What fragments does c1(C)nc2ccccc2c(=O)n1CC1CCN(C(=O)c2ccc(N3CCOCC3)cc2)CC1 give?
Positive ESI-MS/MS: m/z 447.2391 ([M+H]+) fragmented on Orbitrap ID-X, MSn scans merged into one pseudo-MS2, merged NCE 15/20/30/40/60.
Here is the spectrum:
ms2:
  51.0229: 5  # C4H3+
  65.0385: 10  # C5H5+
  77.0384: 4  # C6H5+
  79.0541: 5  # C6H7+
  91.0541: 16
  95.0490: 3  # C6H7O+
  104.0494: 4  # C7H6N+
  106.0650: 6  # C7H8N+
  117.0572: 5  # C8H7N+
  118.0650: 6  # C8H8N+
  132.0807: 3  # C9H10N+
  190.0861: 100  # C11H12NO2+
